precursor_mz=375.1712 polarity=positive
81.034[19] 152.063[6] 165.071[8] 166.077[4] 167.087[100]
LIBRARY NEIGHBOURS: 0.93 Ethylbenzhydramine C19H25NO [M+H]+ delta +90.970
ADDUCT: [M+H]+
FORMULA: C23H22N2O3
SMILES: O=C(NC(c1ccccc1)c1ccccc1)C1CC(=O)N(Cc2ccco2)C1
INSTRUMENT: Bruker timsTOF Pro 2
COLLISION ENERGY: 40 eV
CCS: 195.9
